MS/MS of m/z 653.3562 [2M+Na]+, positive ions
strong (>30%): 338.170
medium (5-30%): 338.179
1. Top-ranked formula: C19H25NO3
2. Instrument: Bruker timsTOF Pro 2
3. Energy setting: 20 eV
4. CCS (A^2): 250.0
